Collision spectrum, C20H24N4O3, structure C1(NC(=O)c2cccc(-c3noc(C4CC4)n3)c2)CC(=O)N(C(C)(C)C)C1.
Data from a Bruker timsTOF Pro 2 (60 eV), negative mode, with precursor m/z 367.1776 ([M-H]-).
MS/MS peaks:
ms2 <- data.frame(mz = c(109.0413, 160.0515, 117.0461, 142.0411, 116.0401),
  I = c(100, 16, 5, 4, 2))
Ion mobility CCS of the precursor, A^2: 204.8
